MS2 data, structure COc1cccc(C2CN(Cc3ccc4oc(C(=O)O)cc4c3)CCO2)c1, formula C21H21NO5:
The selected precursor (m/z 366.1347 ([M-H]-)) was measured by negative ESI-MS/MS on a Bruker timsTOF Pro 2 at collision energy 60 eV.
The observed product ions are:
below 5%	119.049
5-30%	131.050 / 129.034 / 121.029 / 107.051
above 30% of base peak	130.042 / 101.040
CCS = 202.7
